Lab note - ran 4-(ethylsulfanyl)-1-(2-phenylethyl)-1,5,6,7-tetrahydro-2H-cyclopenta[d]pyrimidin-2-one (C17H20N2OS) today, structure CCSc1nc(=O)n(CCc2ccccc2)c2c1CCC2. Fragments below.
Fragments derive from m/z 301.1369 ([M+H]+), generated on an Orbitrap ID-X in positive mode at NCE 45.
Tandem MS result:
```text
105.0695 [100] C8H9+
197.0743 [26] C9H13N2OS+
169.0428 [18] C7H9N2OS+
79.0539 [4] C6H7+
301.1371 [3] C17H21N2OS+
103.0539 [2] C8H7+
```
